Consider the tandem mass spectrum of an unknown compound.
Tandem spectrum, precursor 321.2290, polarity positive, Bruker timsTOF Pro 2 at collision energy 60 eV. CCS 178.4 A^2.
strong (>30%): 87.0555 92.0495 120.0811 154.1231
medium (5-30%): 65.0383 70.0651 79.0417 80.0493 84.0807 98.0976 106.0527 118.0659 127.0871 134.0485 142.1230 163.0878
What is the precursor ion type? [M+H]+. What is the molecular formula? C17H28N4O2. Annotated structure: CCC(NC(=O)NCCN1CC(C)OC(C)C1)c1ccncc1. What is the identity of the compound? 3-[2-(2,6-dimethylmorpholin-4-yl)ethyl]-1-[1-(pyridin-4-yl)propyl]urea.
